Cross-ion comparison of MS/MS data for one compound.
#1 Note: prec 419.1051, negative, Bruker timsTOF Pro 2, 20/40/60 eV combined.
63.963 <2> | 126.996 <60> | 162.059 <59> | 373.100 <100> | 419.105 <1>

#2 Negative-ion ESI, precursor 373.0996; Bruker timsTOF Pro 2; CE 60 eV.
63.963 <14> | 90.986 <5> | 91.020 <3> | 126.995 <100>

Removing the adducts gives 374.1069 from 419.1051 as [M+HCOO]-; 374.1069 from 373.0996 as [M-H]-.
Q: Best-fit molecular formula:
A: C16H23ClN2O4S
Q: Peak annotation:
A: from the [M-H]- precursor, 126.995 C6H4ClO-, 90.986 C2H3O2S-, 63.963 O2S-
Q: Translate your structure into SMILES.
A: CC(CNC(=O)N1CCS(=O)(=O)CCC1C)Oc1ccc(Cl)cc1
